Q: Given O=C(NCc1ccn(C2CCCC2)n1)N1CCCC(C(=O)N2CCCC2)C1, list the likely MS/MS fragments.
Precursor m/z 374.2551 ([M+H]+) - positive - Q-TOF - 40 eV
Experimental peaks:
209.129/22 [C11H17N2O2+] 183.150/100 [C10H19N2O+]
154.123/18 [C9H16NO+] 149.108/61 [C9H13N2+]
112.076/12 [C6H10NO+] 98.060/23 [C5H8NO+]
84.081/20 [C5H10N+] 81.045/25 [C4H5N2+]
